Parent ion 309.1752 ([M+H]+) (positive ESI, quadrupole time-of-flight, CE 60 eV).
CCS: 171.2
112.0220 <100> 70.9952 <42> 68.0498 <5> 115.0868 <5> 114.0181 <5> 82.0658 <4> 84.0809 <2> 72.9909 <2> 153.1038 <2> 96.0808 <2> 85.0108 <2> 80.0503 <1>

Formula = C15H24N4OS
Fragments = 115.0868 C5H11N2O+, 112.0220 C5H6NS+, 68.0498 C4H6N+
Name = 1-ethyl-3-{1-[(2-methyl-1,3-thiazol-5-yl)methyl]piperidin-4-yl}imidazolidin-2-one
Smiles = CCN1CCN(C2CCN(Cc3cnc(C)s3)CC2)C1=O
